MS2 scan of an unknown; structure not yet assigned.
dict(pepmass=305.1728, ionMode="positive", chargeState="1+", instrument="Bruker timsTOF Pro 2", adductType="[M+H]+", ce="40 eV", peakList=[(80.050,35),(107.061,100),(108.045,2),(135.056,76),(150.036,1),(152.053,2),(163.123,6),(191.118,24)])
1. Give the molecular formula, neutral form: C14H20N6O2
2. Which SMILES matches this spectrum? CCC(C)n1ncc(C(=O)Nc2n[nH]c(OC)n2)c1C1CC1
